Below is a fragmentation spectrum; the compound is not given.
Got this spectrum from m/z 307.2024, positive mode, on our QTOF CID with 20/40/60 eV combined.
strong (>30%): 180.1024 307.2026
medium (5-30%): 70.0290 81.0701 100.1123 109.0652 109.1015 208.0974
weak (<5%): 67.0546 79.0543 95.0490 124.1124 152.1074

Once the [M+H]+ adduct is accounted for, M = 307.2024 - 1.0073 = 306.1951 Da.
How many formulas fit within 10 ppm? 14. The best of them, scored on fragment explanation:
C10H26N8OS +0.3 ppm, 34%
C17H26N2O3 +2.6 ppm, 99%
C11H27N6O2P +5.9 ppm, 34%
C10H23FN8O2 +7.6 ppm, 35%
C12H24F2N6O -9.3 ppm, 35%
Preferred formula C17H26N2O3 -- +2.6 ppm, RDBE 6, strongest fragment support.
Identify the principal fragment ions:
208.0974 C11H14NO3+, loss of C6H13N
180.1024 C10H14NO2+, loss of C7H13NO
152.1074 C9H14NO+, loss of C8H13NO2
109.0652 C7H9O+, loss of C10H18N2O2
100.1123 C6H14N+, loss of C11H13NO3
81.0701 C6H9+, loss of C11H18N2O3
70.0290 C3H4NO+, loss of C14H23NO2
Rough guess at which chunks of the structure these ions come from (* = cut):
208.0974 *C(=O)C(C)N1C(=O)C2CCCCC2C1=O
180.1024 *C(C)N1C(=O)C2CCCCC2C1=O
152.1074 *C(C)C(=O)N(CC)CC(=C)C
100.1123 *N(CC)CC(=C)C
The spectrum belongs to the C17H26N2O3 compound C=C(C)CN(CC)C(=O)C(C)N1C(=O)C2CCCCC2C1=O.
